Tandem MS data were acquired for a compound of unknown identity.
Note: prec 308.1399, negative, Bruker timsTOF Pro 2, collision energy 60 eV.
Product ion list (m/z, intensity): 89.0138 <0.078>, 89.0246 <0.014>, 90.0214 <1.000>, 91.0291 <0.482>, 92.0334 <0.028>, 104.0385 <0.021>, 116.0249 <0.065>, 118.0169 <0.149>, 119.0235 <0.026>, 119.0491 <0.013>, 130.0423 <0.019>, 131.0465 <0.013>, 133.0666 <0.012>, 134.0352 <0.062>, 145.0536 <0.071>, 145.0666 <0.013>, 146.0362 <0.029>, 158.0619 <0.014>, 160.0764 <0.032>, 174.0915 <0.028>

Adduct [M-H]- -> M = 308.1399 + 1.0073 = 309.1472 Da
Of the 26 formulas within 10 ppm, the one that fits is C18H19N3O2 (-1.8 ppm, RDBE 11).
Diagnostic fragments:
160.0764 C10H10NO-, loss of C8H8N2O
145.0536 C9H7NO-, loss of C9H11N2O
134.0352 C6H4N3O-, loss of C12H14O
118.0169 C6H2N2O-, loss of C12H16NO
116.0249 C6H2N3-, loss of C12H16O2
91.0291 C5H3N2-, loss of C13H15NO2
90.0214 C5H2N2-, loss of C13H16NO2
89.0138 C5HN2-, loss of C13H17NO2
Substructures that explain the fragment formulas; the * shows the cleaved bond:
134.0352 *N(*)C(=O)c1cc(C#N)c[nH]1
118.0169 *C(=O)c1cc(C#N)c[nH]1
91.0291 *c1cc(C#N)c[nH]1
90.0214 *c1cc(C#N)c[nH]1
The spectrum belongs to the C18H19N3O2 compound COc1ccc2c(c1)C(C)CN(C(=O)c1cc(C#N)c[nH]1)CC2.
